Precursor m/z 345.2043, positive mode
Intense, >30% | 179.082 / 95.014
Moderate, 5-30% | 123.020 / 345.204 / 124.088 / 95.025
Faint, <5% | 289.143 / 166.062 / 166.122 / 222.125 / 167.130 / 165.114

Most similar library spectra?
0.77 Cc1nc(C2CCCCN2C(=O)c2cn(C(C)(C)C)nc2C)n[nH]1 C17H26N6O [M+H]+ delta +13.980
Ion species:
[M+H]+
Possible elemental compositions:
C17H24N6O2 (+2.8 ppm), C9H29ClN10S (-4.6 ppm), C10H29FN8S2 (+8.6 ppm); 38 CHNOPSFCl formulas within 10 ppm
Candidate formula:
C17H24N6O2
Formula, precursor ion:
C17H25N6O2+
Major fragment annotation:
289.143 C13H17N6O2+; 222.125 C11H16N3O2+; 179.082 C9H11N2O2+; 167.130 C8H15N4+; 166.062 C7H8N3O2+; 124.088 C6H10N3+; 123.020 C5H3N2O2+; 95.025 C4H3N2O+
Write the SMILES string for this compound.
CCCCn1nc(C(=O)N2CCn3c(nnc3C(C)C)C2)ccc1=O
Instrument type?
Bruker timsTOF Pro 2
Collision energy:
40 eV
CCS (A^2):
189.4
